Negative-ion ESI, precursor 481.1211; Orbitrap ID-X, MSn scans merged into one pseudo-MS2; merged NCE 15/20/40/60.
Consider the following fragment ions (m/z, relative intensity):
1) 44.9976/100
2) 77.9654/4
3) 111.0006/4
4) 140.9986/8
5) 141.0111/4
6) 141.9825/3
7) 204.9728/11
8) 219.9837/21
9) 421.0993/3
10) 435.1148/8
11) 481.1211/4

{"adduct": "[M+HCOO]-", "formula": "C21H25ClN2O4S", "groups": "amide, methoxy, sulfonamide, benzene ring, piperidine, aryl chloride", "smiles": "COc1ccc(Cl)cc1S(=O)(=O)N1CCC(C(=O)NCCc2ccccc2)CC1"}
